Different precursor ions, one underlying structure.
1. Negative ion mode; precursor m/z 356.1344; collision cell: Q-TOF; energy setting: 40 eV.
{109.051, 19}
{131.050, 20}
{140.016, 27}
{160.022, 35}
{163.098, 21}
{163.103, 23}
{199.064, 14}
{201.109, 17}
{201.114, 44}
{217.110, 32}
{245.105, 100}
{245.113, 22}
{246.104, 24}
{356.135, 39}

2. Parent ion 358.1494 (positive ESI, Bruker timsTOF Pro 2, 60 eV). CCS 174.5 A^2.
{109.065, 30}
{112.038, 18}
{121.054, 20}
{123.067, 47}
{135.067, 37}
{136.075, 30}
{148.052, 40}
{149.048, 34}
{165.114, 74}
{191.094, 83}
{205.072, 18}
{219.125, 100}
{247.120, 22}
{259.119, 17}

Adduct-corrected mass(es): 357.1417 from 356.1344 as [M-H]-; 357.1421 from 358.1494 as [M+H]+.
1. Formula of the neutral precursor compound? C15H18F3N5O2
2. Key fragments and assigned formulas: from the [M-H]- precursor, 245.105 C12H13N4O2-, 217.110 C11H13N4O-, 201.114 C11H13N4-, 163.098 C8H11N4-, 160.022 C6H4F2NO2-
3. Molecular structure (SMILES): O=C(Nc1cncnc1N1CCCC1)C1CC(=O)N(CC(F)(F)F)C1
